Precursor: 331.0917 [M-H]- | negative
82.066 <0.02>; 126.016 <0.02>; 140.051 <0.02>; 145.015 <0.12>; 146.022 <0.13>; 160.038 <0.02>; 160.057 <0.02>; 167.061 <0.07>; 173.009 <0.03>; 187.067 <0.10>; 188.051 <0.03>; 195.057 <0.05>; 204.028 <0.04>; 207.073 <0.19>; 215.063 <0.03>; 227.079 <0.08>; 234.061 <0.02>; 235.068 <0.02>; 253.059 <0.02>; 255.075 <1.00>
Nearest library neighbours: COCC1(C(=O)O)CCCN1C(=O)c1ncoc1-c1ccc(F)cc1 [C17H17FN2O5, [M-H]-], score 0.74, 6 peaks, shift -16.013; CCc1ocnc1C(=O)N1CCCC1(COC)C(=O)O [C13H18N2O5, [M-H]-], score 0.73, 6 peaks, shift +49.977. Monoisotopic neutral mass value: 332.0984. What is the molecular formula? C14H15F3N2O4. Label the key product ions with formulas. 255.075 C12H10F3N2O-, 227.079 C11H10F3N2-, 173.009 C7H2F3NO-, 146.022 C6H3F3N-, 145.015 C6H2F3N-. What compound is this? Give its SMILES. COCC1(C(=O)O)CCCN1C(=O)c1ccc(C(F)(F)F)cn1. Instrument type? Bruker timsTOF Pro 2. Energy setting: 40 eV. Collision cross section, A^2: 168.7.
